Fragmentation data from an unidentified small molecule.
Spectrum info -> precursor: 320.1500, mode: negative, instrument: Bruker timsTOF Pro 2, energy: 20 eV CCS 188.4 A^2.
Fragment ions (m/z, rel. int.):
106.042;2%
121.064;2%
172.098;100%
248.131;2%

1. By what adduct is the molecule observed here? [M-H]-
2. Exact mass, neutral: 321.1576
3. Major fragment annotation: 172.098 C8H14NO3-
4. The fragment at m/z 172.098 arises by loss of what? C9H8O2
5. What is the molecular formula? C17H23NO5
6. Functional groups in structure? carboxylic acid, amide, methoxy, benzene ring
7. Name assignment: 3-[2-(2-methoxyphenyl)-N-[(oxolan-2-yl)methyl]acetamido]propanoic acid
8. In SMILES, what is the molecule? COc1ccccc1CC(=O)N(CCC(=O)O)CC1CCCO1
